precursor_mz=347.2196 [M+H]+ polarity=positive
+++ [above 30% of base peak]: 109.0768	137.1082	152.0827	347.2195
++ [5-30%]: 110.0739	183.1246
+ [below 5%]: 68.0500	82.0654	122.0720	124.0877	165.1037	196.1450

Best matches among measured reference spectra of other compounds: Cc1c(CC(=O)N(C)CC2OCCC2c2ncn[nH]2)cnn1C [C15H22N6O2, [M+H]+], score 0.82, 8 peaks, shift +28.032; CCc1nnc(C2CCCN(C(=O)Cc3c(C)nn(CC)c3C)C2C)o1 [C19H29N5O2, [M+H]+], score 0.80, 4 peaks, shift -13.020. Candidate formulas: C9H28ClFN10O (+0.9 ppm), C12H29F3N6S (-0.9 ppm), C17H26N6O2 (+1.7 ppm), C19H35ClOS (+7.5 ppm), C25H27F (+7.6 ppm); 29 CHNOPSFCl formulas within 10 ppm. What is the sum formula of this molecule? C17H26N6O2. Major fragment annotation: 152.0827 C7H10N3O+, 137.1082 C8H13N2+, 109.0768 C6H9N2+. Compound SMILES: CCn1nc(C)c(CC(=O)N(C)CC2OCCC2c2ncn[nH]2)c1C. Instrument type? Bruker timsTOF Pro 2. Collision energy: stepped 20/40/60 eV. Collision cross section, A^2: 187.2.
